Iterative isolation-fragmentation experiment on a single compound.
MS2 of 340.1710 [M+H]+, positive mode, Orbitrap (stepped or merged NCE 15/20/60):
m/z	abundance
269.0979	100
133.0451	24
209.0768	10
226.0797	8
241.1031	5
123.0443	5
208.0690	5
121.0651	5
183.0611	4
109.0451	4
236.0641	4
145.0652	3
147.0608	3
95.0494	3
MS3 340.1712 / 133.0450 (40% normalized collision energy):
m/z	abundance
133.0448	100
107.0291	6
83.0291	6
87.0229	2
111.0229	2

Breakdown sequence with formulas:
C21H23FNO2+, minus C12H17NO2 gives C9H6F+
formula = C21H22FNO2
smiles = C1CCN(CC2=C(c3ccc(F)cc3)c3cc(OC)ccc3OC2)C1
